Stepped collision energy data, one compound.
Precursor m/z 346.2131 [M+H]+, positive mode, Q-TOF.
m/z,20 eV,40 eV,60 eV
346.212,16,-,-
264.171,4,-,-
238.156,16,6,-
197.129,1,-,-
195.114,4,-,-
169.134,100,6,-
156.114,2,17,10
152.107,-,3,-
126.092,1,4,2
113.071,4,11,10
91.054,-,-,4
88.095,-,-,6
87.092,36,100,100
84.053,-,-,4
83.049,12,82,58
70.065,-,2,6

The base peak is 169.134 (C9H17N2O+) when the collision energy is low and 87.092 (C4H11N2+) when it is high.
Question: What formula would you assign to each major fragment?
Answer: 238.156 C12H20N3O2+; 169.134 C9H17N2O+; 156.114 C7H14N3O+; 113.071 C5H9N2O+; 87.092 C4H11N2+; 83.049 C5H7O+
Question: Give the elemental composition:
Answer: C19H27N3O3
Question: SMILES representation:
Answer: Cc1ccc(OCCNC(=O)N2CCN(C(=O)C3CC3C)CC2)cc1
